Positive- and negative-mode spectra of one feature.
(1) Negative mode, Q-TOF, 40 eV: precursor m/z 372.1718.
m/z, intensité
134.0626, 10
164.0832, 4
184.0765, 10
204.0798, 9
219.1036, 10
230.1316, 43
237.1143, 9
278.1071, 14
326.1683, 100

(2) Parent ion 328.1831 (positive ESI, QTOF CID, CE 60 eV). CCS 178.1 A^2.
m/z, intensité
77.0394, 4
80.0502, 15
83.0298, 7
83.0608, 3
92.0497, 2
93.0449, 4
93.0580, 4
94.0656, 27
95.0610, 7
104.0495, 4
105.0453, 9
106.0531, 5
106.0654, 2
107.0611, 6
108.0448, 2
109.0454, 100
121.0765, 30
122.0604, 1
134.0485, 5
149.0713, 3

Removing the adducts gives 327.1736 from 372.1718 as [M+HCOO]-, 327.1758 from 328.1831 as [M+H]+.
Question: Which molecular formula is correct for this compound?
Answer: C19H22FN3O
Question: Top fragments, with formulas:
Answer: from the [M+H]+ precursor, 121.0765 C7H9N2+, 109.0454 C7H6F+, 106.0531 C6H6N2+, 105.0453 C6H5N2+, 94.0656 C6H8N+
Question: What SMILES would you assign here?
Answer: c1cc(F)ccc1C1(NC(=O)C2CC2c2cnn(C)c2)CCCC1
Question: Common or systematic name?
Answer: N-[1-(4-fluorophenyl)cyclopentyl]-2-(1-methyl-1H-pyrazol-4-yl)cyclopropane-1-carboxamide
